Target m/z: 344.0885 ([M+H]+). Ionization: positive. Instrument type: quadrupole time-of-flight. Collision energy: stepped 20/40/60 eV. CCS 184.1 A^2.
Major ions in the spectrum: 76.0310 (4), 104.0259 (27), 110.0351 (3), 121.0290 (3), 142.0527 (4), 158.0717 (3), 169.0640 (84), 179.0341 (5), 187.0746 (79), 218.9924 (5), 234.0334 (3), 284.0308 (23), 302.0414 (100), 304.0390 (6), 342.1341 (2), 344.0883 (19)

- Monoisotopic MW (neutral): 343.0802
- Write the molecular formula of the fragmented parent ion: C14H16F2N3O3S+
- Peak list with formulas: 302.0414 C11H10F2N3O3S+; 284.0308 C11H8F2N3O2S+; 234.0334 C10H8N3O2S+; 218.9924 C8H5F2O3S+; 110.0351 C4H4N3O+
- Which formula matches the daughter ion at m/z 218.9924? C8H5F2O3S+
- Which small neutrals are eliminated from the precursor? C3H6 (propene) to 302.0414
- What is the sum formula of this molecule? C14H15F2N3O3S
- Number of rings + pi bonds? 8
- Does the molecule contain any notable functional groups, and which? amide, sulfone, benzene ring, pyrazole
- Give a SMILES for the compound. n1(C(C)C)nccc1NC(=O)c1ccc(S(=O)(=O)C(F)F)cc1
